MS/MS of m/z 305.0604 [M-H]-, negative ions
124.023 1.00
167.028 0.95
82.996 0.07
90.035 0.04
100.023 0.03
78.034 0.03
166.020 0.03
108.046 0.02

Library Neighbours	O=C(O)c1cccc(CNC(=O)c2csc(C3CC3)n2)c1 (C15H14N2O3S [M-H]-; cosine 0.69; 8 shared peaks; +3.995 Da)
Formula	C14H14N2O4S
Rdbe	9
Smiles	Cc1cc(CNC(=O)c2csc(C3CC3)n2)oc1C(=O)O
Instrument	Bruker timsTOF Pro 2
Collision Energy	40 eV
Ccs	179.8
